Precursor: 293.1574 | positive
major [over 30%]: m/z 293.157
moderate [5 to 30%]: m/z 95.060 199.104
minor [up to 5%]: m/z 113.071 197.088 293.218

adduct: [M+H]+
formula: C15H18F2N4
rdbe: 8
smiles: Cc1cc(CN2CCN(c3cccc(F)c3F)CC2)n[nH]1
instrument: Orbitrap ID-X
collision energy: NCE 20
